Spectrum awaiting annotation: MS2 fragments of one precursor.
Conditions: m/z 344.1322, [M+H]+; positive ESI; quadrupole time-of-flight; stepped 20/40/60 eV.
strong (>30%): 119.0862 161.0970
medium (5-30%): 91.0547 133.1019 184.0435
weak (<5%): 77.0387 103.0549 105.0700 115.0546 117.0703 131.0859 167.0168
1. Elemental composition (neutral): C19H21NO3S
2. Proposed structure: Cc1ccc(CCC(=O)NC2CS(=O)(=O)c3ccccc32)c(C)c1
